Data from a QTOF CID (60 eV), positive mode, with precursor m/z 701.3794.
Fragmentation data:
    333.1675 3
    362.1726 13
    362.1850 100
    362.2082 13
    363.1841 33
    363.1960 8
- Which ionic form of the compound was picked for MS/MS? [2M+Na]+
- Predicted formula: C20H25N3O2
- Fragment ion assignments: 362.1850 C20H25N3NaO2+
- Rings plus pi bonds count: 10
